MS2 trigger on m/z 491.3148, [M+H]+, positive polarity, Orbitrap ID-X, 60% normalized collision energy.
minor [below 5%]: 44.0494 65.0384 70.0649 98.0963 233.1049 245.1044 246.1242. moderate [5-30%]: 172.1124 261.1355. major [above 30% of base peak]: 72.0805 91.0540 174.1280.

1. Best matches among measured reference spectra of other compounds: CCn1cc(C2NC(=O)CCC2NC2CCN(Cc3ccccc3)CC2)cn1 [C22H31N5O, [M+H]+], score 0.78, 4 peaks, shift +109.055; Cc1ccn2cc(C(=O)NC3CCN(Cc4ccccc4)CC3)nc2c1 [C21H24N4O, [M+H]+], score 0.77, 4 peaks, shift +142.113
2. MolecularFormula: C28H38N6O2
3. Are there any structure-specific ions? 91.0540 = benzyl/tropylium
4. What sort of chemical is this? Organoheterocyclic compounds > Piperidines > Benzylpiperidines
5. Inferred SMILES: COc1cc2nc(N3CCCN(C)CC3)nc(NC3CCN(Cc4ccccc4)CC3)c2cc1OC
